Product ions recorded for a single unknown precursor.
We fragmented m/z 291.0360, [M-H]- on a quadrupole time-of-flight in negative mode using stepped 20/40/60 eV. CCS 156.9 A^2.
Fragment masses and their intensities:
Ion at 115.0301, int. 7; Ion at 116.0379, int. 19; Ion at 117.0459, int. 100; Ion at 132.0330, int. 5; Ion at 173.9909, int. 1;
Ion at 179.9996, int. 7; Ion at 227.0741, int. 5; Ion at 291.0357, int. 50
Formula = C12H9FN4O2S
Smiles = O=S(=O)(Nc1ccc(F)cn1)c1c[nH]c2ncccc12
